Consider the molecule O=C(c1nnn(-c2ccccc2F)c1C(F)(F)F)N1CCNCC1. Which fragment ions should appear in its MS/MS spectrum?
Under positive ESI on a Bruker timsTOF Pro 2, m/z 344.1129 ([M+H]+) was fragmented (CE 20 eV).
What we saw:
344.1135(100)[C14H14F4N5O+] 230.0231(78) 232.0386(35) 213.0644(12) 85.0769(9)[C4H9N2+] 212.0325(8) 113.0719(7)[C5H9N2O+] 87.0927(6)[C4H11N2+] 268.1059(4) 228.0939(3) 193.0579(3) 301.0714(3)[C12H9F4N4O+] 230.0599(3) 248.1003(2)
Collision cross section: 177.3
